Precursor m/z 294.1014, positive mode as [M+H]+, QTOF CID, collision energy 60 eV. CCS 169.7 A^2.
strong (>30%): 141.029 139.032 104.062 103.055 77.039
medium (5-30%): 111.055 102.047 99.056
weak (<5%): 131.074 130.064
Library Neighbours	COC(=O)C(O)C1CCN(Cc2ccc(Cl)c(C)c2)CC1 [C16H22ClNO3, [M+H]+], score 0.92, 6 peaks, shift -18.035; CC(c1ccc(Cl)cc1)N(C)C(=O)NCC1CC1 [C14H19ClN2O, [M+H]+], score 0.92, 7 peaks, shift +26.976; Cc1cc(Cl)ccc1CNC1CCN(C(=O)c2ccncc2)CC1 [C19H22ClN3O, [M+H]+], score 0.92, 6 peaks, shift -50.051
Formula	C14H16ClN3O2
Fragments	139.032 C8H8Cl+, 111.055 C5H7N2O+, 104.062 C8H8+, 103.055 C8H7+, 102.047 C8H6+, 99.056 C4H7N2O+, 77.039 C6H5+
Diagnostic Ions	77.039 = phenyl
Smiles	Cc1noc(CCNC(=O)Cc2ccc(C)c(Cl)c2)n1
